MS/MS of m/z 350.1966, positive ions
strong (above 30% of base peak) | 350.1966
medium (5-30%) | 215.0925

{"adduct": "[M+H]+", "candidate_formulas": "C15H23F4N5 (+1.0 ppm), C20H23N5O (-2.7 ppm), C13H28N5O4P (+4.1 ppm); 15 CHNOPSFCl formulas within 5 ppm", "formula": "C20H23N5O", "fragments": "215.0925 C11H11N4O+", "smiles": "Cn1nc(-c2cccnc2)cc1CNC(=O)NCCCc1ccccc1", "instrument": "Orbitrap ID-X", "collision_energy": "NCE 20%"}
